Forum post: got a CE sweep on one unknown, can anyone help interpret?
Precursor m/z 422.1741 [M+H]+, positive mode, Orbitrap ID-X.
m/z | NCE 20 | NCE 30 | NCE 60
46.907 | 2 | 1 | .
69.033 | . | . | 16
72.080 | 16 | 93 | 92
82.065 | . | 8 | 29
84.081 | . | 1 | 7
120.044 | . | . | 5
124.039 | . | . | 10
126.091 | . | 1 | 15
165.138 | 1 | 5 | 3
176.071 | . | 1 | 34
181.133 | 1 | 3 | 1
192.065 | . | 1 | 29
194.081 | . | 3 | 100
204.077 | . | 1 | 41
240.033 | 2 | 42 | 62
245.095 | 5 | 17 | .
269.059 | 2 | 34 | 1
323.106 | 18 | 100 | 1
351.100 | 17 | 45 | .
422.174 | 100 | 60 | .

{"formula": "C20H27N3O5S", "smiles": "N1(S(=O)(=O)c2ccc3c(c2)NC(=O)C(CC)O3)CCC(C(=O)N2CCCC2)CC1", "name": "2-ETHYL-6-{[4-(PYRROLIDINE-1-CARBONYL)PIPERIDIN-1-YL]SULFONYL}-3,4-DIHYDRO-2H-1,4-BENZOXAZIN-3-ONE"}
